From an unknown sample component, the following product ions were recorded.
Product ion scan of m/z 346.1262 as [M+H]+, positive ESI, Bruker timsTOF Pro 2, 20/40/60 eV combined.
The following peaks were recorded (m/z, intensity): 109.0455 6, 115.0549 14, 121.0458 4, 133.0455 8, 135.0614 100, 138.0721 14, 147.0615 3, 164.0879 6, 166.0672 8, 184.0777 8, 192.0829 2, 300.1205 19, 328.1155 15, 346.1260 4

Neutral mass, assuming [M+H]+: 346.1262 - 1.0073 = 345.1189 Da.
How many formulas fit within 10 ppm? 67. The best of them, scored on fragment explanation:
C16H18F3NO4 +0.4 ppm, 100%
C11H16FN7O5 -2.2 ppm, 100%
C19H17F2NO3 +3.7 ppm, 100%
Explained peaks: C19H17F2NO3 ties C16H18F3NO4. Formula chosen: C19H17F2NO3 (+3.7 ppm, RDBE 11).
Working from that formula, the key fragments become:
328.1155 C19H16F2NO2+, loss of water (H2O)
300.1205 C18H16F2NO+, loss of formic acid (or H2O + CO) (CH2O2)
Each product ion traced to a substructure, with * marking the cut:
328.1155 *C(=O)C(CNC(=O)C1CCc2cc(F)ccc21)c1ccc(F)cc1
300.1205 *C(CNC(=O)C1CCc2cc(F)ccc21)c1ccc(F)cc1
It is 3-[(5-fluoro-2,3-dihydro-1H-inden-1-yl)formamido]-2-(4-fluorophenyl)propanoic acid, C19H17F2NO3; SMILES string O=C(O)C(CNC(=O)C1CCc2cc(F)ccc21)c1ccc(F)cc1.
Be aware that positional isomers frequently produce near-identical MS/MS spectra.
